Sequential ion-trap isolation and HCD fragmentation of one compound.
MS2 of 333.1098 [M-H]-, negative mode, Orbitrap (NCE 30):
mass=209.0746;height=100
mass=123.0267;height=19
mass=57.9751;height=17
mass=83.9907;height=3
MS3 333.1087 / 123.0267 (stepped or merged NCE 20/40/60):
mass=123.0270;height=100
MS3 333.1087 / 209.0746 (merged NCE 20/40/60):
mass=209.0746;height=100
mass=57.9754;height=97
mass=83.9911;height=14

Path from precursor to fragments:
C17H21N2OS2-, minus C10H14N2OS gives C7H7S-
C17H21N2OS2-, minus C7H8S gives C10H13N2OS-
Elemental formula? C17H22N2OS2
SMILES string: N1C(=S)N(C2CCCCC2)C(=O)C1CSCc1ccccc1
